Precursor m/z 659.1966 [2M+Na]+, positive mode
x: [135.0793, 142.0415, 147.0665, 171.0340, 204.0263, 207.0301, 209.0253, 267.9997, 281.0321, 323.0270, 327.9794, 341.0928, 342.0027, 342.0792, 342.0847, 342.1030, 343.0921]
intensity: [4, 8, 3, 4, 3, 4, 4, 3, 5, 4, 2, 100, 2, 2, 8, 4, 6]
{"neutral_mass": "318.1038", "formula": "C16H18N2O3S", "fragments": "341.0928 C16H18N2NaO3S+", "smiles": "c1cccc(C(CC)NS(=O)(=O)c2cccc3c2OCC3)n1", "instrument": "Bruker timsTOF Pro 2", "collision_energy": "60 eV", "ccs": "241.2"}
